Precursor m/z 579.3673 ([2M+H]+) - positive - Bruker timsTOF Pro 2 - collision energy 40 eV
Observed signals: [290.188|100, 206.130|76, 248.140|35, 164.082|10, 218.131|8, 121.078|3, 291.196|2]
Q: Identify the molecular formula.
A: C16H23N3O2
Q: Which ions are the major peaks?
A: 290.188 C16H24N3O2+; 248.140 C13H18N3O2+; 218.131 C12H16N3O+; 206.130 C11H16N3O+; 164.082 C8H10N3O+
Q: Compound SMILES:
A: CC(C)N(C(=O)c1ccnc(C2CC2)n1)C1CCOCC1
